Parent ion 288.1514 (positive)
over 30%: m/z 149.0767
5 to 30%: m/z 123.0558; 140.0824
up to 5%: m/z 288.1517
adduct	[M+H]+
neutral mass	287.1434
candidate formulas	C8H20ClF2N7 (+1.6 ppm), C16H18FN3O (+2.6 ppm), C10H20F3N3O3 (-5.4 ppm), C11H21N5O2S (+8.8 ppm); 16 CHNOPSFCl formulas within 10 ppm
formula	C16H18FN3O
rdbe	9
smiles	O=C(CCn1cccn1)NC1CCCc2cc(F)ccc21
instrument	Bruker timsTOF Pro 2
collision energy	20 eV
ccs	170.9
